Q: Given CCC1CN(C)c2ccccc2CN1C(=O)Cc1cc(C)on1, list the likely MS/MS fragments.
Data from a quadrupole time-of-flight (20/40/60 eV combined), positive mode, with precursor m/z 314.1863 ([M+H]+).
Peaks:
<pre>
123.0557[645]
144.0812[406]
145.0883[364]
158.0968[230]
159.1029[194]
174.1283[999]
195.1132[760]
314.1870[768]
</pre>
